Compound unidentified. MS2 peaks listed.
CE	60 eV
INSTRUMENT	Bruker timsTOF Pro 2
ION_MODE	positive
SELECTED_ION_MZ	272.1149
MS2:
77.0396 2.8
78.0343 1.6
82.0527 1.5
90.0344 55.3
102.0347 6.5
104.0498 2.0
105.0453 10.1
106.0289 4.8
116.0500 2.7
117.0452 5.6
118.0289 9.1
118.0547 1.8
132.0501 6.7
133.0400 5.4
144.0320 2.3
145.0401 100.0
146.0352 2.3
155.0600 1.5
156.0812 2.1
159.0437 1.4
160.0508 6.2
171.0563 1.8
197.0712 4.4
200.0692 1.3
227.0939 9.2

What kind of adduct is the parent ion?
[M+H]+
What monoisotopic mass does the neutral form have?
271.1069
Losses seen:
CH3NO (formamide (or NH3 + CO)) to 227.0939
Which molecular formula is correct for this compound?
C13H13N5O2
Structure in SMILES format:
NC(=O)C(=O)Nc1ccc(-c2nc(C3CC3)n[nH]2)cc1
